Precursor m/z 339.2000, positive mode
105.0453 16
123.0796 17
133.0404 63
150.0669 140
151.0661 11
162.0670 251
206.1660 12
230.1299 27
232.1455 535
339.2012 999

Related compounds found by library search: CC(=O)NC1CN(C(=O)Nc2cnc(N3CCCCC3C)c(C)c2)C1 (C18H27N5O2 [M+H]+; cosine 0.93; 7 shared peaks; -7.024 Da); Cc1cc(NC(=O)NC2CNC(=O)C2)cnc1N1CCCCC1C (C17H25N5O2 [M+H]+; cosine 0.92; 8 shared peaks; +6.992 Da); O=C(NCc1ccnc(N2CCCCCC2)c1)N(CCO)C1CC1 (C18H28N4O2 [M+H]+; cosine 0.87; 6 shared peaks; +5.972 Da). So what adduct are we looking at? [M+H]+. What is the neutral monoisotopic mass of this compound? 338.1918. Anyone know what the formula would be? C17H24F2N4O. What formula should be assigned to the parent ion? C17H25F2N4O+. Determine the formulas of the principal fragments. 232.1455 C13H18N3O+; 162.0670 C8H8N3O+; 150.0669 C7H8N3O+; 133.0404 C7H5N2O+. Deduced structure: c1(C)cc(NC(=O)NC2CC(F)(F)C2)cnc1N1CCCCC1C. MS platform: Bruker timsTOF Pro 2. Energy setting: 20/40/60 eV combined. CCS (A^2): 187.9.
